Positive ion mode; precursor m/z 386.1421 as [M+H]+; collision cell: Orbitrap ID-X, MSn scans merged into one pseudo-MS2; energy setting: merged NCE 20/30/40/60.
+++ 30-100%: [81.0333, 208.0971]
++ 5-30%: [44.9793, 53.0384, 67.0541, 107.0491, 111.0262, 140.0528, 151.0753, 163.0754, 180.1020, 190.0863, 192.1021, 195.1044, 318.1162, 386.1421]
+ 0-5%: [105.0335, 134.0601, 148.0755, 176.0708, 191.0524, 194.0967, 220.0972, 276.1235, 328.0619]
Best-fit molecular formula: C21H23NO4S. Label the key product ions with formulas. 208.0971 C11H14NO3+; 151.0753 C9H11O2+; 140.0528 C7H10NS+; 111.0262 C6H7S+; 81.0333 C5H5O+. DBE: 11. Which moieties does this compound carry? amide; methoxy; benzene ring; furan; thiophene. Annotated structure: COc1ccc(CC(=O)N(CCc2cccs2)Cc2ccco2)cc1OC.
